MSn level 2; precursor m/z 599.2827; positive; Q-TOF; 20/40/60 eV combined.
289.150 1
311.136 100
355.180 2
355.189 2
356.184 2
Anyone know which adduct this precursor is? [2M+Na]+
State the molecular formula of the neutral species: C16H20N2O3
Product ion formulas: 311.136 C16H20N2NaO3+
